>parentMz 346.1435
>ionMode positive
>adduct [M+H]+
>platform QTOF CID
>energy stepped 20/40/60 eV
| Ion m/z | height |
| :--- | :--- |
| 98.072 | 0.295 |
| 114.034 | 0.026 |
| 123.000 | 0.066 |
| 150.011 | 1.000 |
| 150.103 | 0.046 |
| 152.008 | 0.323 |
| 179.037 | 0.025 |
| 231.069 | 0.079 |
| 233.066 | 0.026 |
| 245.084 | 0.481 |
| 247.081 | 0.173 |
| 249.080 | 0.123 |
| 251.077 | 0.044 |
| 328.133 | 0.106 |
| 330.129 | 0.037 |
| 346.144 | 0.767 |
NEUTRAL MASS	345.1356
PRECURSOR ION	C17H21ClN5O+
FORMULA	C17H20ClN5O
SMILES	Cn1cnnc1CC1(O)CCCN(Cc2ccc(Cl)cc2C#N)C1
NAME	5-chloro-2-({3-hydroxy-3-[(4-methyl-4H-1,2,4-triazol-3-yl)methyl]piperidin-1-yl}methyl)benzonitrile
